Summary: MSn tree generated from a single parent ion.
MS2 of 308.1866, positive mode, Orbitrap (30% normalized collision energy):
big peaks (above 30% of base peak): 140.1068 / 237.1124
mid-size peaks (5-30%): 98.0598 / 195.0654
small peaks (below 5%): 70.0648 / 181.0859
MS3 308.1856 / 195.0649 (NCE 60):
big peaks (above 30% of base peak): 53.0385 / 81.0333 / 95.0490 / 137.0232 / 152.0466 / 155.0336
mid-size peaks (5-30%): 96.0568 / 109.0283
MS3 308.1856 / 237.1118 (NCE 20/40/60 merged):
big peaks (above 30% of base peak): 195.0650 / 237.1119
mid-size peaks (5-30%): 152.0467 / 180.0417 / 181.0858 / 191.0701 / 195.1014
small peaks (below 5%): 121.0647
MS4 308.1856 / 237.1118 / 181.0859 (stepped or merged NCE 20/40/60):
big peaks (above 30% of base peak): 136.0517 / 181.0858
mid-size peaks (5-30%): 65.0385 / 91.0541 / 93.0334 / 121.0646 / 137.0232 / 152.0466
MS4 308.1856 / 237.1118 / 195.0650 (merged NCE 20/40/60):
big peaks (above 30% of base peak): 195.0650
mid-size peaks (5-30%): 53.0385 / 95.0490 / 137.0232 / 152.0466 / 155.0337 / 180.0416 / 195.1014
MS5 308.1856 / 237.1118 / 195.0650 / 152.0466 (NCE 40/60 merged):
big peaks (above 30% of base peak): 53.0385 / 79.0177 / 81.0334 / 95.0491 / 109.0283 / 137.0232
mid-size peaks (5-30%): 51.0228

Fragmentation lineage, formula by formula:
C17H26NO4+, minus C7H15N gives C10H11O4+
C17H26NO4+, minus C4H9N gives C13H17O4+, minus C3H4O gives C10H13O3+
C17H26NO4+, minus C4H9N gives C13H17O4+, minus C3H6 gives C10H11O4+, minus C2H3O gives C8H8O3+
What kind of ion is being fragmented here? [M+H]+. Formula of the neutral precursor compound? C17H25NO4. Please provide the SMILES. COc1cc(OC)c(C(=O)CCCN2CCCC2)c(OC)c1. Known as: Buflomedil.
